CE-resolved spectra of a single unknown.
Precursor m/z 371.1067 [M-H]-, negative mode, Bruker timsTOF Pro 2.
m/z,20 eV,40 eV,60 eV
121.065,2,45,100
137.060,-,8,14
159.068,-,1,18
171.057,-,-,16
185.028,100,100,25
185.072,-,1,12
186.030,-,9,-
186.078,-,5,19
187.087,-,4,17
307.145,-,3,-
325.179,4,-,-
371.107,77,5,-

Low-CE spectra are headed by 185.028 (C8H9O3S-); high-CE spectra are headed by 121.065 (C8H9O-).
Top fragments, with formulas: 187.087 C11H11N2O-; 185.072 C11H9N2O-; 185.028 C8H9O3S-; 171.057 C10H7N2O-; 121.065 C8H9O-. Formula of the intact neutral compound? C19H20N2O4S. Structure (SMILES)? CCc1cc(=O)c2cc(NS(=O)(=O)c3cccc(COC)c3)ccc2[nH]1.
